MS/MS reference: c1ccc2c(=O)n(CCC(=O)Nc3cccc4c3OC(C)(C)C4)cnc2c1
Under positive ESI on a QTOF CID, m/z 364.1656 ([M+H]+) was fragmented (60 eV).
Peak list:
High: 147.0559 [C8H7N2O+] 148.0401 [C8H6NO2+] 200.1075 [C13H14NO+]. Mid: 77.0388 [C6H5+] 91.0545 [C7H7+] 92.0506 [C6H6N+] 120.0449 [C7H6NO+] 122.0605 [C7H8NO+] 130.0300 [C8H4NO+] 131.0498 [C9H7O+] 131.0745 [C9H9N+] 145.0653 [C10H9O+] 146.0670 158.0608 [C10H8NO+] 184.0756 [C12H10NO+] 185.0842 [C12H11NO+].
